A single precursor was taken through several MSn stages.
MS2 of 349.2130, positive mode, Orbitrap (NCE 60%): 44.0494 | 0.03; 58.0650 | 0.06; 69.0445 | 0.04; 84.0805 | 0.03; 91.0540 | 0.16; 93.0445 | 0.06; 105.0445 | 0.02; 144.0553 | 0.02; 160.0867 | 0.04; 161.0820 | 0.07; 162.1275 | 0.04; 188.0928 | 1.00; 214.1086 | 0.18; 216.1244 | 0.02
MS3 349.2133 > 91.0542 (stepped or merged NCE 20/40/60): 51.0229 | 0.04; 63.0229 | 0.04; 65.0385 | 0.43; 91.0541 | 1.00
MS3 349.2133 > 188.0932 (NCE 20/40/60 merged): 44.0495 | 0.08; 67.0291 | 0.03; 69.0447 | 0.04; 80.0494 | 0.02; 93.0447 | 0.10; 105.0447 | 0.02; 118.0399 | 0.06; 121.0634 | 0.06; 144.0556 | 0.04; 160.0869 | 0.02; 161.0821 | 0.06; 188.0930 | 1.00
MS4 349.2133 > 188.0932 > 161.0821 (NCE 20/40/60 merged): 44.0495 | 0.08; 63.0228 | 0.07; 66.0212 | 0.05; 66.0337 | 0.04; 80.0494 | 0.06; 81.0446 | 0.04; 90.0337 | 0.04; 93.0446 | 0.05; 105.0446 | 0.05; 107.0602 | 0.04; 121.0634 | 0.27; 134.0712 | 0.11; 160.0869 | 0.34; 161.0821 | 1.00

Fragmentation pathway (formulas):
C20H25N6+ -(C13H18N6)-> C7H7+
C20H25N6+ -(C11H15N)-> C9H10N5+ -(CHN)-> C8H9N4+
1. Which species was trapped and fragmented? [M+H]+
2. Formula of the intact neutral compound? C20H24N6
3. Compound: 4-[4-(3-phenylpropyl)piperazin-1-yl]-6-(1H-pyrazol-1-yl)pyrimidine
4. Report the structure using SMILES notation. c1ccccc1CCCN1CCN(c2cc(-n3cccn3)ncn2)CC1
